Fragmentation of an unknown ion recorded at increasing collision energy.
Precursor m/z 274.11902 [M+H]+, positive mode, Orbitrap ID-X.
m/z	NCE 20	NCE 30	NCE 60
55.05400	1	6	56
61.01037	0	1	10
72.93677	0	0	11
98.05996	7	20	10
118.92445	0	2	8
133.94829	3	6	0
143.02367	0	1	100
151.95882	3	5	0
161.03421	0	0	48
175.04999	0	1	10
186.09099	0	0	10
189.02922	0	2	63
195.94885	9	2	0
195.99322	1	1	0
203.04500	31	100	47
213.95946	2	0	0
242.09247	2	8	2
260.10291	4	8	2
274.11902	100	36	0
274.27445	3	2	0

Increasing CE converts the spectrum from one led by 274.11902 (C14H16N3O3+) to one led by 143.02367 (C8H3N2O+).
Formula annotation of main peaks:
203.04500 C10H7N2O3+, 189.02922 C9H5N2O3+, 161.03421 C8H5N2O2+, 143.02367 C8H3N2O+, 98.05996 C5H8NO+, 55.05400 C4H7+
Chemical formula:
C14H15N3O3
Please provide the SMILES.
COC(=O)c1n[nH]c2ccc(C(=O)N3CCCC3)cc12
